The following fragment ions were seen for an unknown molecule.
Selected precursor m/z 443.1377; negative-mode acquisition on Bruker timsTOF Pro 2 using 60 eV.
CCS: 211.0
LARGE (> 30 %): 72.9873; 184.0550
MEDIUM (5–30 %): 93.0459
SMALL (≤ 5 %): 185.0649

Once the [M-H]- adduct is accounted for, M = 443.1377 + 1.0073 = 444.1450 Da.
Within 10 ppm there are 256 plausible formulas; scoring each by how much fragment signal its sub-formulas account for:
C12H23F3N10OS2 0.0 ppm, 100%
C14H21FN10O4S -0.5 ppm, 100%
C19H23F3N4O3S +1.5 ppm, 100%
While C19H23F3N4O3S and C12H23F3N10OS2 explain an equal share of the peaks, the assignment goes to C19H23F3N4O3S (+1.5 ppm, RDBE 9).
Candidate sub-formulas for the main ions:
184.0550 C7H10N3OS-, loss of C12H12F3NO2
93.0459 C5H5N2-, loss of C14H17F3N2O3S
Explained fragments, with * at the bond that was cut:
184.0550 *Nc1nnc(C2CCOCC2)s1
The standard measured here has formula C19H23F3N4O3S and structure O=C(NCC(CO)Cc1ccccc1C(F)(F)F)Nc1nnc(C2CCOCC2)s1.
